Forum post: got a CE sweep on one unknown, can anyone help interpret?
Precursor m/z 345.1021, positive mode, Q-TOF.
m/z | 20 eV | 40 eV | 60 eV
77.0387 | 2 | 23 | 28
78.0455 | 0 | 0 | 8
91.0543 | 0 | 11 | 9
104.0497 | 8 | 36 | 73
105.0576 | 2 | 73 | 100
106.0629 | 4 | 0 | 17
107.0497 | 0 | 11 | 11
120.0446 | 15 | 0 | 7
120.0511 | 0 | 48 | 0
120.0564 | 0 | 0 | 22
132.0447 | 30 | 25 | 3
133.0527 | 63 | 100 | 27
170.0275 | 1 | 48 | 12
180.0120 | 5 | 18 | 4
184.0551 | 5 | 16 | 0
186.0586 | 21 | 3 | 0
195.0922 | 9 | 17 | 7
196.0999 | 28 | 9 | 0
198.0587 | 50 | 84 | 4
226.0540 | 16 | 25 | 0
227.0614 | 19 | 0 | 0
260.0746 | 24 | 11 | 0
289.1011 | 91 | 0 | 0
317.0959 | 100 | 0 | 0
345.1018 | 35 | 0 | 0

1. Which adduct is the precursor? [M+H]+
2. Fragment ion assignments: 226.0540 C10H12NO3S+, 198.0587 C9H12NO2S+, 186.0586 C8H12NO2S+, 180.0120 C8H6NO2S+, 170.0275 C7H8NO2S+, 132.0447 C8H6NO+, 120.0564 C6H6N3+, 120.0446 C7H6NO+
3. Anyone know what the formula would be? C16H16N4O3S
4. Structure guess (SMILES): CCS(=O)(=O)c1ccc(NC(=O)Cn2nnc3ccccc32)cc1
